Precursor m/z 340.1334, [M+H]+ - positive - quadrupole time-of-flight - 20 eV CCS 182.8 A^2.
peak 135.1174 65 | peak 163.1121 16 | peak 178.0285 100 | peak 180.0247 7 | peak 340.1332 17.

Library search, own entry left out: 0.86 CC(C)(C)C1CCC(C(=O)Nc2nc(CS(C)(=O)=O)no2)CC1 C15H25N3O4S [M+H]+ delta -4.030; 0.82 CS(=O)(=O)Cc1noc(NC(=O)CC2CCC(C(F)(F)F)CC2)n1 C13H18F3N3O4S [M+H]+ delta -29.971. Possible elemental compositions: C15H18F5NO2 (+1.0 ppm), C15H21N3O4S (+2.5 ppm), C14H24Cl2FN3O (-5.7 ppm), C17H22ClNO4 (+7.0 ppm); 59 CHNOPSFCl formulas within 10 ppm. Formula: C15H21N3O4S. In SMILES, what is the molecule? CS(=O)(=O)Cc1noc(NC(=O)C2C3CC4CC(C3)CC2C4)n1.
